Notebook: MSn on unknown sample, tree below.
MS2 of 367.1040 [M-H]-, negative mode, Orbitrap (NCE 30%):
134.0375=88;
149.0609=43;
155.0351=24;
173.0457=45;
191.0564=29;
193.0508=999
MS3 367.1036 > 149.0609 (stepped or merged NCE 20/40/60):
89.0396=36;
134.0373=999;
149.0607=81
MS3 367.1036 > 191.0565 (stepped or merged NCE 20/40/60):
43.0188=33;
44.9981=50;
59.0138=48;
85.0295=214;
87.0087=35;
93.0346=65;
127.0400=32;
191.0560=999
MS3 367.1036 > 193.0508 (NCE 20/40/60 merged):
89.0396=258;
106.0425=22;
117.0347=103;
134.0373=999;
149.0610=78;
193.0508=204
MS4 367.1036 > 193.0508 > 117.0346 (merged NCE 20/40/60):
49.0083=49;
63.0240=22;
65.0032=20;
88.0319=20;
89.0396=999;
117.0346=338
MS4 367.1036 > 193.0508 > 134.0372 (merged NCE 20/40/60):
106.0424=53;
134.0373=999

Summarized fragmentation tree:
C17H19O9- -(C8H10O7)-> C9H9O2-
C17H19O9- -(C10H8O3)-> C7H11O6-
C17H19O9- -(C7H10O5)-> C10H9O4- -(C2H4O3)-> C8H5O-
C17H19O9- -(C7H10O5)-> C10H9O4- -(C2H3O2)-> C8H6O2-
Formula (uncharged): C17H20O9. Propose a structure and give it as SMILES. COc1cc(C=CC(=O)OC2CC(O)(C(=O)O)CC(O)C2O)ccc1O. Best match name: 3-Feruloylquinic acid.
